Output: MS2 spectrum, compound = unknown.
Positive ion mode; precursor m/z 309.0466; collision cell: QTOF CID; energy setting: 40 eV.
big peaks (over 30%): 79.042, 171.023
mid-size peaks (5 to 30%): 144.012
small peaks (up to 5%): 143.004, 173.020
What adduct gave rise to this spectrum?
[M+H]+
Calc. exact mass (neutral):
308.0386
Assigned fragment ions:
144.012 C5H6NO2S+; 79.042 C5H5N+
Annotation, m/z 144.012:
C5H6NO2S+
From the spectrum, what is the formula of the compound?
C14H13ClN2O2S
What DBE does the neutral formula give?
9
Compound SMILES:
O=S(=O)(c1cccnc1)N1CCC1c1ccc(Cl)cc1
